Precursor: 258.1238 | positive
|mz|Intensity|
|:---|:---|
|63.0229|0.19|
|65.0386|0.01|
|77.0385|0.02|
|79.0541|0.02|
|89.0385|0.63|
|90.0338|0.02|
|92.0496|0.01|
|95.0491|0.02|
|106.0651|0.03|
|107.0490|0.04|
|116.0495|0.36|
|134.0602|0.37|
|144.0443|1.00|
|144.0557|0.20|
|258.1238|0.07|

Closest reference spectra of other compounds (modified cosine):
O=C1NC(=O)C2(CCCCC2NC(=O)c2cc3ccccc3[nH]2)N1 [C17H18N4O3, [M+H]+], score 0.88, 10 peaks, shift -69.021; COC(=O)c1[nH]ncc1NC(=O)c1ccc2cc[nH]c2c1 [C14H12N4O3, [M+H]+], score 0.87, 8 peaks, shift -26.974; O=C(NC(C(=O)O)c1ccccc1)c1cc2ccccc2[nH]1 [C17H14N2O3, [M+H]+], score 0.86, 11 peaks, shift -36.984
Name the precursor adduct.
[M+H]+
Which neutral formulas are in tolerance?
C14H15N3O2 (+0.4 ppm), C7H15N9S (-2.3 ppm), C9H18F3N3S (-3.2 ppm), C8H21Cl2N5 (-3.4 ppm), C9H16ClN7 (+3.7 ppm); 8 CHNOPSFCl formulas within 5 ppm
MolecularFormula:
C14H15N3O2
What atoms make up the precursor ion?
C14H16N3O2+
What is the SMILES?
O=C1CN(C(=O)c2ccc3cc[nH]c3c2)CCCN1
Instrument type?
Orbitrap ID-X, MSn scans merged into one pseudo-MS2
Energy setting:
merged NCE 15/20/40/60
